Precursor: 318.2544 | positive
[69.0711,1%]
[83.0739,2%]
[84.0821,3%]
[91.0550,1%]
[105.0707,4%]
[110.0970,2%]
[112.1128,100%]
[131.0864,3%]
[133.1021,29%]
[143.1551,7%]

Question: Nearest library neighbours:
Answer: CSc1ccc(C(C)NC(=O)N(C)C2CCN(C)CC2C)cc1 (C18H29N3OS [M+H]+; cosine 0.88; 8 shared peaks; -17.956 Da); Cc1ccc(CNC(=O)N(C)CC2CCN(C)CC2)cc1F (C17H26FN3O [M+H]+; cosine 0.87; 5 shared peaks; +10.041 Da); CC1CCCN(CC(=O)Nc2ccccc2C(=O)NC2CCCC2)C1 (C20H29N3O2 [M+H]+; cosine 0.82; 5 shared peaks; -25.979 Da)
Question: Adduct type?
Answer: [M+H]+
Question: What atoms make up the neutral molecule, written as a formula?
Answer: C19H31N3O
Question: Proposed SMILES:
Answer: Cc1ccc(C)c(C(C)NC(=O)N(C)C2CCN(C)CC2C)c1
Question: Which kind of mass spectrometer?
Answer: Bruker timsTOF Pro 2
Question: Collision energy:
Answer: 40 eV
Question: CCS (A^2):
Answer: 181.7
